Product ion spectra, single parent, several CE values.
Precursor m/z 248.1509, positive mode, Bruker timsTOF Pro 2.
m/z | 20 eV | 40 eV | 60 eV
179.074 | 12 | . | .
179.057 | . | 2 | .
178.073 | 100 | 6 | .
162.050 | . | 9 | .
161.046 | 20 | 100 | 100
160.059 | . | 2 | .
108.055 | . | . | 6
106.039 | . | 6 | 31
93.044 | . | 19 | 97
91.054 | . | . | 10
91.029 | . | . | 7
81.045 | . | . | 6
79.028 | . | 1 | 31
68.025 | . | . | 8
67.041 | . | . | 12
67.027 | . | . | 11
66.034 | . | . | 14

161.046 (C7H5N4O+) becomes the base peak at high energy, while 178.073 (C7H8N5O+) holds that role at low energy.
{"adduct": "[M+H]+", "fragments": "178.073 C7H8N5O+; 161.046 C7H5N4O+; 67.041 C4H5N+; 66.034 C4H4N+", "formula": "C12H17N5O", "smiles": "CCC(C)(C)NC(=O)c1nc2nccc(C)n2n1", "name": "7-methyl-N-(2-methylbutan-2-yl)-[1,2,4]triazolo[1,5-a]pyrimidine-2-carboxamide"}
